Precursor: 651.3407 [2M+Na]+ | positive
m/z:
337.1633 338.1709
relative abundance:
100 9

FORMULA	C17H22N4O2
PRECURSOR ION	C34H44N8NaO4+
INSTRUMENT	Bruker timsTOF Pro 2
COLLISION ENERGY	20/40/60 eV combined
CCS	250.5
